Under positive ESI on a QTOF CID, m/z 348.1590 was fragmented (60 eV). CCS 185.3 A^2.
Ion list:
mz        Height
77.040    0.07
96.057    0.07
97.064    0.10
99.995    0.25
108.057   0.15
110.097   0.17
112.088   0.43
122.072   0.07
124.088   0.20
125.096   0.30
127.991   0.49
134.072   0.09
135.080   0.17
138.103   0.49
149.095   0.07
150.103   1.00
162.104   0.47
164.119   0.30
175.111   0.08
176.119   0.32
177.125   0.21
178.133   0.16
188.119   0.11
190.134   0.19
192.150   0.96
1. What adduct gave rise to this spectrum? [M+H]+
2. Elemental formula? C17H22ClN5O
3. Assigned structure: CC(C)c1n[nH]c(C2CN(C(=O)c3cc(Cl)c[nH]3)CC2C2CC2)n1
